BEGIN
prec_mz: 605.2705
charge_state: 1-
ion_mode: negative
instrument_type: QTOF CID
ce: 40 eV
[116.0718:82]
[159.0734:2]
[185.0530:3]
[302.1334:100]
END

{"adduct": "[2M-H]-", "formula": "C13H19F2N3O3", "fragments": "116.0718 C5H10NO2-", "smiles": "Cc1nn(C(F)F)c(C)c1CC(=O)NC(C(=O)O)C(C)C"}
